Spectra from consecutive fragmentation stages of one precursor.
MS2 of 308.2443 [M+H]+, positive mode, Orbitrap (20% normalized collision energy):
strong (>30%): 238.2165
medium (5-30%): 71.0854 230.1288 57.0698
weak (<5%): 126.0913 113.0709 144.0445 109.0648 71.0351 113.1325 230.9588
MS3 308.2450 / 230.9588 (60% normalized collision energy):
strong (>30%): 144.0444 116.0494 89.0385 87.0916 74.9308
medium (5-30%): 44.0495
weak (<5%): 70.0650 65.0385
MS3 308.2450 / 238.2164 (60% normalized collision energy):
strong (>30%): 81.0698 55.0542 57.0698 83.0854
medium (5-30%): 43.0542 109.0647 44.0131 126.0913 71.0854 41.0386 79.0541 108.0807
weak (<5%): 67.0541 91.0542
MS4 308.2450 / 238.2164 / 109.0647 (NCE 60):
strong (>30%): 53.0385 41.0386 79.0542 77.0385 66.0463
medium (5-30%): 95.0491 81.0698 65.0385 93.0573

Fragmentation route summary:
C16H30N5O+, minus CH2N4 gives C15H28NO+, minus C8H19N gives C7H9O+
Chemical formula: C16H29N5O
Molecular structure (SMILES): CC(C)CCCC(C)NC(=O)C1(n2cnnn2)CCCCC1
Which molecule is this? N-(6-methylheptan-2-yl)-1-(1H-tetrazol-1-yl)cyclohexanecarboxamide
